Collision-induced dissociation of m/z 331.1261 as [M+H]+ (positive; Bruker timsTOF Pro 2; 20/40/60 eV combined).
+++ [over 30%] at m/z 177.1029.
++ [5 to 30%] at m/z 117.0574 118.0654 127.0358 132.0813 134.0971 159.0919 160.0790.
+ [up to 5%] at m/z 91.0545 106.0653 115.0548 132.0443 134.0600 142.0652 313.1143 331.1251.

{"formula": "C18H16F2N2O2", "groups": "amide, lactam, benzene ring, aryl fluoride", "smiles": "CC1CN(C(=O)Cc2c(F)cccc2F)c2ccccc2C(=O)N1"}
